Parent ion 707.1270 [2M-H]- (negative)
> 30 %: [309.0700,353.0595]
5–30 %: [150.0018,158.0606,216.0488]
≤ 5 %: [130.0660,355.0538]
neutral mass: 354.0674
formula: C18H14N2O4S
fragments: 150.0018 C7H4NOS-
groups: carboxylic acid, amide, benzene ring, furan, thiazole
smiles: O=C(O)C1Cc2ccccc2CN1C(=O)c1cnc(-c2ccco2)s1
instrument: Bruker timsTOF Pro 2
collision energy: 40 eV
ccs: 252.7
